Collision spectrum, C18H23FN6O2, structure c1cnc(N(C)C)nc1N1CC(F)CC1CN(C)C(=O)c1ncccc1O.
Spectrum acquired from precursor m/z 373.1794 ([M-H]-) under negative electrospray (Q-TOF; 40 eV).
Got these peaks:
151.0509:1.00 <C7H7N2O2->,137.0832:0.95 <C6H9N4->,94.0319:0.31,107.0376:0.09,215.0832:0.03 <C12H11N2O2->,163.1003:0.02,353.1756:0.02 <C18H21N6O2->
CCS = 192.9
